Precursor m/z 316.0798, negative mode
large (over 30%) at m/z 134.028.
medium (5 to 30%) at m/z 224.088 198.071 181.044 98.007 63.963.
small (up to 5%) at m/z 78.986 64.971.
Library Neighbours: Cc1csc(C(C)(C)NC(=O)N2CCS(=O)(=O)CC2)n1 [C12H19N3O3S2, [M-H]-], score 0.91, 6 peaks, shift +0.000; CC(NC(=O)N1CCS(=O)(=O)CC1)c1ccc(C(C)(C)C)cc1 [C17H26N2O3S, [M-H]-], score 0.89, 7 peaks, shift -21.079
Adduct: [M-H]-
Formula: C12H19N3O3S2
Fragments: 224.088 C10H14N3OS-, 198.071 C8H12N3OS-, 181.044 C8H9N2OS-, 134.028 C4H8NO2S-, 98.007 C4H4NS-, 78.986 CH3O2S-, 64.971 HO2S-, 63.963 O2S-
Rdbe: 5
Smiles: CCC(NC(=O)N1CCS(=O)(=O)CC1)c1nc(C)cs1
Name: N-[1-(4-methyl-1,3-thiazol-2-yl)propyl]-1,1-dioxo-1lambda6-thiomorpholine-4-carboxamide
Instrument: Bruker timsTOF Pro 2
Collision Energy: stepped 20/40/60 eV
Ccs: 172.8
